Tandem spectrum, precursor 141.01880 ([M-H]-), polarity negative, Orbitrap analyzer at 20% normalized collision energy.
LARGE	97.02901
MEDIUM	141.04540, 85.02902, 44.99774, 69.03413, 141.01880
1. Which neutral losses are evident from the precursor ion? CO2 (carbon dioxide) to 97.02901
2. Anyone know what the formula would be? C6H6O4
3. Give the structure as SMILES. C(C=CC(=O)O)=CC(=O)O
4. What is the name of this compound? trans,trans-Muconic acid
5. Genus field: Rhodococcus
